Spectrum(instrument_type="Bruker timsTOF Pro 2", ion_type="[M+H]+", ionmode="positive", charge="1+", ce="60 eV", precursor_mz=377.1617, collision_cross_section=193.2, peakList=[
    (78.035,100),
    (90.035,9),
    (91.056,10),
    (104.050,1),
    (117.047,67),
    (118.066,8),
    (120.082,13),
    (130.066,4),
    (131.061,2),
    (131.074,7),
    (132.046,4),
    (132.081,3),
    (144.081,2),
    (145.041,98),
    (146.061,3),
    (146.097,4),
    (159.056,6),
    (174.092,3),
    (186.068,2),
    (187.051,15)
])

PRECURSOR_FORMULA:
C21H21N4O3+
Product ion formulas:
145.041 C8H5N2O+, 117.047 C7H5N2+, 78.035 C5H4N+
Anyone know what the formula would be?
C21H20N4O3
What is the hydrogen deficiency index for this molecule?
14
Connectivity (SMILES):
Cc1ccc(N2CCC(NC(=O)c3c(-c4ccccn4)noc3C)C2=O)cc1
